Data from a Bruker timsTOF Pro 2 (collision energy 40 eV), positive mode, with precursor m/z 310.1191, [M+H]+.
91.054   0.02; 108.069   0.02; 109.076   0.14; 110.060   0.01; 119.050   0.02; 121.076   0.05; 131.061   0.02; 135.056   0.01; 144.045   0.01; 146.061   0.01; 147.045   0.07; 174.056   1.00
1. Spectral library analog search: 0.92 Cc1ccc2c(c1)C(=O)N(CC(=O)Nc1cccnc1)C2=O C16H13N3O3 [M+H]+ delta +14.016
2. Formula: C17H15N3O3
3. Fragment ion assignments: 174.056 C10H8NO2+, 147.045 C9H7O2+, 121.076 C7H9N2+, 109.076 C6H9N2+
4. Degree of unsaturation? 12
5. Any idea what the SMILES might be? c1(C)ccc2c(c1)C(=O)N(CC(=O)Nc1cnccc1C)C2=O
6. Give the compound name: 2-(5-methyl-1,3-dioxo-2,3-dihydro-1H-isoindol-2-yl)-N-(4-methylpyridin-3-yl)acetamide
